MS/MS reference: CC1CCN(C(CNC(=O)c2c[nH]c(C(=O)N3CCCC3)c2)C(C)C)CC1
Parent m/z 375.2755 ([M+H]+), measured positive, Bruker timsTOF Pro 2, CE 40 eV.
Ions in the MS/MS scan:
304.203[7]  276.171[18]  208.108[8]  205.098[64]
191.082[100]  168.175[2]  165.103[3]  149.035[22]
137.035[8]  120.009[28]  112.112[5]  100.113[5]
98.060[5]  72.081[2]
